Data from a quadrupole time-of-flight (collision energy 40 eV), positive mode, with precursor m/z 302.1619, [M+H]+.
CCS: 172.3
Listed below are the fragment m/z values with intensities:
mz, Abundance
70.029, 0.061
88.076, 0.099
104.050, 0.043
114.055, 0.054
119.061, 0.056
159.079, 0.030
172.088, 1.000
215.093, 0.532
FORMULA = C15H19N5O2
SMILES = c1(-c2n[nH]c(CCNC(=O)N3CCOCC3)n2)ccccc1
